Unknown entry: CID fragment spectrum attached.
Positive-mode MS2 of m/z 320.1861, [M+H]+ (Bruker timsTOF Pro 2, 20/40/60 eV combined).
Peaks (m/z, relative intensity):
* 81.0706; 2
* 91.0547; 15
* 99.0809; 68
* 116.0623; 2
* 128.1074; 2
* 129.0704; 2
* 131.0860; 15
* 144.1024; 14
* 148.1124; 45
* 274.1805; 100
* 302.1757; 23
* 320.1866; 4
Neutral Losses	CH2O2 (formic acid (or H2O + CO)) to 274.1805
Formula	C18H25NO4
Smiles	C(=O)(O)C(CC)(CNC(=O)C1OC(C)CC1C)c1ccccc1
Name	2-{[(3,5-dimethyloxolan-2-yl)formamido]methyl}-2-phenylbutanoic acid
